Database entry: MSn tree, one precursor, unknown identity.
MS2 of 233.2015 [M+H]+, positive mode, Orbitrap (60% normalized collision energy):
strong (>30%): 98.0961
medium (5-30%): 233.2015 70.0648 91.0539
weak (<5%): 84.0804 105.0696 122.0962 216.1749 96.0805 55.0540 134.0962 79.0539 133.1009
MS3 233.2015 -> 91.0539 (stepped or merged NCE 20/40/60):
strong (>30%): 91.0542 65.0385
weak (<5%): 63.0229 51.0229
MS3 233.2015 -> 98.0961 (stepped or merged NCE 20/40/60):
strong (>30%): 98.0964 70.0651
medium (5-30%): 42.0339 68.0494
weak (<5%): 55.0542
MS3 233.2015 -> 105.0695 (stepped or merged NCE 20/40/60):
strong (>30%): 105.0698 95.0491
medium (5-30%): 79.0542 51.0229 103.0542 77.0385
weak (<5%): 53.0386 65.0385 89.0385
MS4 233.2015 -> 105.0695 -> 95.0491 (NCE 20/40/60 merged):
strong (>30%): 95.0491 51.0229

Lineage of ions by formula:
C15H25N2+ -(C8H18N2)-> C7H7+
C15H25N2+ -(C9H13N)-> C6H12N+
C15H25N2+ -(C7H16N2)-> C8H9+
- Top-ranked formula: C15H24N2
- Class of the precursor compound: Aloperine and related alkaloids
- NP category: Alkaloids > Lysine alkaloids
- Write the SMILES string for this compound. C1=C2CCCNC2C2CC1C1CCCCN1C2
- Identity: Aloperine
